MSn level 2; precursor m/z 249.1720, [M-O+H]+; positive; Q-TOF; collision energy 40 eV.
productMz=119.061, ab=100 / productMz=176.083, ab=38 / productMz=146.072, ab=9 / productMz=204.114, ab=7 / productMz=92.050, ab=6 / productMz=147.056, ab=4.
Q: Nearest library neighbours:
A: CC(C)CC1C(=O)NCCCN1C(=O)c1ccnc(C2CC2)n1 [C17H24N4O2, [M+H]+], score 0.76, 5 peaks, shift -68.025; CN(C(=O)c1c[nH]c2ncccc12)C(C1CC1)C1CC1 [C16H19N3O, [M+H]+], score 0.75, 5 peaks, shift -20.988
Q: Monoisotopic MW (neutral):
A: 264.1586
Q: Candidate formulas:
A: C12H25ClN2O2 (-3.1 ppm), C13H20N4O2 (+3.8 ppm), C13H28OS2 (+5.6 ppm); 9 CHNOPSFCl formulas within 10 ppm
Q: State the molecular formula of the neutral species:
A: C13H20N4O2
Q: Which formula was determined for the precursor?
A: C13H21N4O+
Q: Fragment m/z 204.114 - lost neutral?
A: C2H7N
Q: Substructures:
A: amide; secondary amine; morpholine; pyrazole
Q: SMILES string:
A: Cn1nc(C(=O)NCC2CNCCO2)cc1C1CC1
